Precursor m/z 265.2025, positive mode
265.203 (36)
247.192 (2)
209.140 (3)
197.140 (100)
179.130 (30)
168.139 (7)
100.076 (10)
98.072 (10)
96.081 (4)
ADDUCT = [M+H]+
FORMULA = C14H24N4O
SMILES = C1CN(CC=C(C)C)CC(O)(Cc2nncn2C)C1
INSTRUMENT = Bruker timsTOF Pro 2
COLLISION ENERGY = 20 eV
CCS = 162.6
